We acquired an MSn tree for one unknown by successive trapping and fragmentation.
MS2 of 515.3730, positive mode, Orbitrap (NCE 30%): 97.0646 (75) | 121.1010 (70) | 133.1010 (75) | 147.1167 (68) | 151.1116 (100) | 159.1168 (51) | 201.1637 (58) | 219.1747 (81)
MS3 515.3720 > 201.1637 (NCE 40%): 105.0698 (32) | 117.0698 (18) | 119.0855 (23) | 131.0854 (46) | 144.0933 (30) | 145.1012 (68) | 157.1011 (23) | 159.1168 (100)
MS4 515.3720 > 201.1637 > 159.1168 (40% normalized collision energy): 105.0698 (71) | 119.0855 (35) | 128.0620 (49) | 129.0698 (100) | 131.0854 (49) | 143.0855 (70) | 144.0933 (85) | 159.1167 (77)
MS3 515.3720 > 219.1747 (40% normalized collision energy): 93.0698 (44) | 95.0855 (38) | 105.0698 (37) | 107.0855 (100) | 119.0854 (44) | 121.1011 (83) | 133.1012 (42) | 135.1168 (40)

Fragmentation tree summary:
C32H51O5+ -(C17H30O5)-> C15H21+ -(C3H6)-> C12H15+
C32H51O5+ -(C17H28O4)-> C15H23O+
Q: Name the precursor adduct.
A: [M+H-H2O]+
Q: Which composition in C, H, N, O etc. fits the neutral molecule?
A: C32H52O6
Q: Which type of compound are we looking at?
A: Triterpenoids
Q: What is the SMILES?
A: CC(=O)OC(C(O)CC(C)C1=C2CC(O)C3C4(C)CCC(=O)C(C)(C)C4CCC3(C)C2(C)CC1)C(C)(C)O
Q: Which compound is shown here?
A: alisol A 24-acetate
Q: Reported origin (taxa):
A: Phellodendron amurense, Alisma plantago-aquatica
